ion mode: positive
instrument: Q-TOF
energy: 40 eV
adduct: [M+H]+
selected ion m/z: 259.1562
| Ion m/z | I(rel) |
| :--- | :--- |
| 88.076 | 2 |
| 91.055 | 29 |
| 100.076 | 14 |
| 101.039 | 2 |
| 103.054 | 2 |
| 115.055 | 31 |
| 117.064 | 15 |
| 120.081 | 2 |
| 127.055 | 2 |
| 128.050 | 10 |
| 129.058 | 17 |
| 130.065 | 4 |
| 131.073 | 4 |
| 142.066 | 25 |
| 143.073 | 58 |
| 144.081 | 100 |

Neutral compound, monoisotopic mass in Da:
258.1481
Can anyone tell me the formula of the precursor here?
C14H19N4O+
Top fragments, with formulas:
100.076 C5H10NO+; 91.055 C7H7+
Which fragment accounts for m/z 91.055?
C7H7+
What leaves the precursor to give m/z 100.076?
C9H9N3
What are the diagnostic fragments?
100.076 = methylene-morpholinium
Molecular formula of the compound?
C14H18N4O
How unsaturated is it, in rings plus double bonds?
8
Functional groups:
tertiary amine, benzene ring, morpholine
Can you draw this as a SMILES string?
C1CN(Cc2cn(-c3ccc(C)cc3)nn2)CCO1
